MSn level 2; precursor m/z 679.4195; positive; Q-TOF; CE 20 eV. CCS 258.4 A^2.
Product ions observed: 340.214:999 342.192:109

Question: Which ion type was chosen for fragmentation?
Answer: [2M+H]+
Question: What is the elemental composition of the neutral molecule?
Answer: C19H25N5O
Question: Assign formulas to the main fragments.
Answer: 340.214 C19H26N5O+
